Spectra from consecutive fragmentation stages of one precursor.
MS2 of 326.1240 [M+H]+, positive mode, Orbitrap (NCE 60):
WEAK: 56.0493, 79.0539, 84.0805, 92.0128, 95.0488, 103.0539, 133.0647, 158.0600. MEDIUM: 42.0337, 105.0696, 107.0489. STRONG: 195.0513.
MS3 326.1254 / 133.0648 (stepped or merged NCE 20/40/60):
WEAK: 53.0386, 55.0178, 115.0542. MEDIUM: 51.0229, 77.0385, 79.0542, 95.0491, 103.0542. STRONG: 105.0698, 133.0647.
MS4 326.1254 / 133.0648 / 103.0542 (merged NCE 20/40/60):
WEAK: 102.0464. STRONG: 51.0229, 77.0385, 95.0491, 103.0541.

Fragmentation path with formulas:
C16H16N5O3+, minus C7H7N5O2 gives C9H9O+, minus CH2O gives C8H7+
formula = C16H15N5O3
smiles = Cn1cnc2c(C(=O)N3CC(Oc4ccccc4)C3)[nH]nc2c1=O
name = 6-methyl-3-(3-phenoxyazetidine-1-carbonyl)-1H,6H,7H-pyrazolo[4,3-d]pyrimidin-7-one
